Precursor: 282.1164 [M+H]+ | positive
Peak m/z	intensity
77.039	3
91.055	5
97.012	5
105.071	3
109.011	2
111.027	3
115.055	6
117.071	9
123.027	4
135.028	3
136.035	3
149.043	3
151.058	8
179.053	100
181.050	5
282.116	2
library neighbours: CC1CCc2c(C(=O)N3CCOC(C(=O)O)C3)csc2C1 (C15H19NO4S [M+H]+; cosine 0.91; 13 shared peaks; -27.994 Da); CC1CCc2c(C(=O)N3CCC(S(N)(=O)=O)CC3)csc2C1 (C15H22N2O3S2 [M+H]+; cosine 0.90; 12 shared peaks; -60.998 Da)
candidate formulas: C14H19NO3S (+2.0 ppm), C11H17F2NO5 (+5.8 ppm), C13H22Cl2FN (-7.9 ppm); 19 CHNOPSFCl formulas within 10 ppm
formula: C14H19NO3S
groups: ester; amide; methoxy; thiophene
smiles: COC(=O)CCNC(=O)c1csc2c1CCC(C)C2
instrument: Bruker timsTOF Pro 2
collision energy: stepped 20/40/60 eV
ccs: 165.1
